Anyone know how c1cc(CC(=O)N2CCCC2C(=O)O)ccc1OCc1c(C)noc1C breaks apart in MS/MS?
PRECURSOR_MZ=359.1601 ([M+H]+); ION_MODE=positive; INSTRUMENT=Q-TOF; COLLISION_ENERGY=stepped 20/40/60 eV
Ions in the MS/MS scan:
strong (>30%): 110.061 [C6H8NO+] 116.071 [C5H10NO2+] 359.161 [C19H23N2O5+]
medium (5-30%): 70.066 [C4H8N+] 107.050 [C7H7O+] 313.156 [C18H21N2O3+]
weak (<5%): 68.050 [C4H6N+] 216.103 [C13H14NO2+] 250.108 [C13H16NO4+] 341.150 [C19H21N2O4+]
